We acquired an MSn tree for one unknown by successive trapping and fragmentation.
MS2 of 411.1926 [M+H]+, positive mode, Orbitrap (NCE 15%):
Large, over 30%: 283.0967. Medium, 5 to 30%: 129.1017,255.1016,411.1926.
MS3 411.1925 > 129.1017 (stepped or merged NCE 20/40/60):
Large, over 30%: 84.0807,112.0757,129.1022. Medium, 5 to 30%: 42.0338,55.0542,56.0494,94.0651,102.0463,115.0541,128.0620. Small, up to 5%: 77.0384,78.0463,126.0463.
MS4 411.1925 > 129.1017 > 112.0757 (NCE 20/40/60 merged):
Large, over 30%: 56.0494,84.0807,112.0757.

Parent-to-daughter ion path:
C23H27N2O5+ -(C17H14O4)-> C6H13N2O+ -(H3N)-> C6H10NO+
{"formula": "C23H26N2O5", "smiles": "Cc1oc2c(C)c3oc(=O)c(CC(=O)N4CCC(C(N)=O)CC4)c(C)c3cc2c1C"}
